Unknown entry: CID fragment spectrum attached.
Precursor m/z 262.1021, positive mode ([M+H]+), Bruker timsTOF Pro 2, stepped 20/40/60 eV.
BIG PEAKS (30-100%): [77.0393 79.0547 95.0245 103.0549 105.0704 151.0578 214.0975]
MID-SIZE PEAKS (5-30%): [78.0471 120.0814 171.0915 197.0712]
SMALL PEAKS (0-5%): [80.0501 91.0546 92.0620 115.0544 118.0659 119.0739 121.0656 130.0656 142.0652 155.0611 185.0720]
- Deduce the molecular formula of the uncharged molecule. C13H15N3OS
- Best-matching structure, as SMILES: CSCc1cccc(CNC(=O)c2cc[nH]n2)c1
